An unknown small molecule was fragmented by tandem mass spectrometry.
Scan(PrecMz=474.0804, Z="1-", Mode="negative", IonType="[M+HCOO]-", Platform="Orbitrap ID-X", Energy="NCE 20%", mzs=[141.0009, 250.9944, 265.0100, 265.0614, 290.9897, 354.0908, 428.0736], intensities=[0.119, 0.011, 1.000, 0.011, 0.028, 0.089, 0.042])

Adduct [M+HCOO]- -> M = 474.0804 - 44.9982 = 429.0822 Da
Mass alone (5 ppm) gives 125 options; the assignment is C20H19N3O4S2, error +1.2 ppm, RDBE 13.
Which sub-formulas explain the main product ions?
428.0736 C20H18N3O4S2-, loss of formic acid from the adduct (CH2O2)
265.0100 C11H9N2O2S2-, loss of C10H11NO4
141.0009 C6H5O2S-, loss of C15H15N3O4S
Substructures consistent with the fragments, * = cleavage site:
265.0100 *CSc1ccc(S(=O)(=O)c2ccccc2)nn1
141.0009 *S(=O)(=O)c1ccccc1
What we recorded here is 2-{[6-(BENZENESULFONYL)PYRIDAZIN-3-YL]SULFANYL}-N-(4-ETHOXYPHENYL)ACETAMIDE, with formula C20H19N3O4S2 and SMILES CCOc1ccc(NC(=O)CSc2ccc(S(=O)(=O)c3ccccc3)nn2)cc1.
